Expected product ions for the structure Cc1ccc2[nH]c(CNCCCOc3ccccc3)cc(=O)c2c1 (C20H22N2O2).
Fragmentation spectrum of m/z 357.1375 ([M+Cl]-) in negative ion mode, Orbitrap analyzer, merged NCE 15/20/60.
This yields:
93.0341|64.8 / 158.0605|4.2 / 171.0684|4.9 / 172.0761|2.6 / 199.0869|2.7 / 227.1181|5.0 / 321.1592|100.0
